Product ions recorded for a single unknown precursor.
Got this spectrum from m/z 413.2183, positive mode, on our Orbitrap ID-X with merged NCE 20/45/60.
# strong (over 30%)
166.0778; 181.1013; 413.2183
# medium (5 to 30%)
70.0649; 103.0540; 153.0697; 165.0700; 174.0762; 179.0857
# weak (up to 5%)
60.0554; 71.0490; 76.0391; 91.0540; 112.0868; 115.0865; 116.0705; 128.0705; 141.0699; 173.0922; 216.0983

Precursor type [M+H]+; M(neutral) = 413.2183 - 1.0073 = 412.2110 Da.
For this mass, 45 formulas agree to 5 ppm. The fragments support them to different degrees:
C22H28N4O4 -0.1 ppm, 100%
C20H30F2N4OS +0.4 ppm, 87%
C23H29FN4S +3.2 ppm, 89%
C23H24N8 -3.3 ppm, 89%
C25H27F3N2 -3.9 ppm, 87%
The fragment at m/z 174.0762 argues against C23H24N8, since only C22H28N4O4 gives a fit, namely C7H12NO4+.
Final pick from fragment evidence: C22H28N4O4, at -0.1 ppm, RDBE 11.
MS2 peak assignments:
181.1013 C14H13+, loss of C8H16N4O4
179.0857 C14H11+, loss of C8H18N4O4
174.0762 C7H12NO4+, loss of C15H17N3
166.0778 C13H10+, loss of C9H19N4O4
165.0700 C13H9+, loss of C9H20N4O4
103.0540 C8H7+, loss of C14H22N4O4
70.0649 C4H8N+, loss of C18H21N3O4
Which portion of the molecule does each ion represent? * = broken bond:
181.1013 *CC(c1ccccc1)c1ccccc1
179.0857 *CC(c1ccccc1)c1ccccc1
166.0778 *C(c1ccccc1)c1ccccc1
165.0700 *C(c1ccccc1)c1ccccc1
Taken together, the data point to NC(N)=NCCCC(NC(=O)COCC(c1ccccc1)c1ccccc1)C(=O)O (C22H28N4O4).
